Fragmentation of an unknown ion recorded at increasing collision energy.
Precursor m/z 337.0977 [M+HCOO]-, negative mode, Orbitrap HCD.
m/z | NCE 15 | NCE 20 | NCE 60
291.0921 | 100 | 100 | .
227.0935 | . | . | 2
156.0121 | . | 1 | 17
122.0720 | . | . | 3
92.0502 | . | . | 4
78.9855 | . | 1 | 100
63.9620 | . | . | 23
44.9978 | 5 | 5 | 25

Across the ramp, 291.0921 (C13H15N4O2S-) is the base peak at the low end and 78.9855 (CH3O2S-) at the high end.
Question: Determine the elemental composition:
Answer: C13H16N4O2S
Question: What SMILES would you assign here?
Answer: CCc1cc(NCc2ccc(S(C)(=O)=O)nc2)ncn1
